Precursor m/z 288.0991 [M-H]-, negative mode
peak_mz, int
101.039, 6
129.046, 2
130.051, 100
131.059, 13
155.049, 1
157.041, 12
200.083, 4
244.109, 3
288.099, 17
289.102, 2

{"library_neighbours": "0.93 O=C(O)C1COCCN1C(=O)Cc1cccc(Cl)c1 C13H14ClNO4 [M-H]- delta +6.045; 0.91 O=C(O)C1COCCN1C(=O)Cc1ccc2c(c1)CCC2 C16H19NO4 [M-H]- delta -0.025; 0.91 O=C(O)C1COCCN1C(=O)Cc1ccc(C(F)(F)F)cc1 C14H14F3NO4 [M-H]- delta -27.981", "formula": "C14H15N3O4", "groups": "carboxylic acid; amide; benzene ring; morpholine; pyrazole", "smiles": "O=C(O)C1CN(C(=O)Cc2n[nH]c3ccccc23)CCO1", "name": "4-[2-(1H-indazol-3-yl)acetyl]morpholine-2-carboxylic acid", "instrument": "Bruker timsTOF Pro 2", "collision_energy": "stepped 20/40/60 eV", "ccs": "164.6"}
